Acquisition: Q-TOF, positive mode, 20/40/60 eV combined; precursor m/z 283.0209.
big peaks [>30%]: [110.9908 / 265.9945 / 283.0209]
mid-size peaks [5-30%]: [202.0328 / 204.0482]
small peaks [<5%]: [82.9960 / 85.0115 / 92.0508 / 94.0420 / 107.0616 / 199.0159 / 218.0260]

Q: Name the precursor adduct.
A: [M+H]+
Q: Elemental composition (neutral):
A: C11H10N2O3S2
Q: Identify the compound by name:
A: N-(4-sulfamoylphenyl)thiophene-2-carboxamide
Q: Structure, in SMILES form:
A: NS(=O)(=O)c1ccc(NC(=O)c2cccs2)cc1
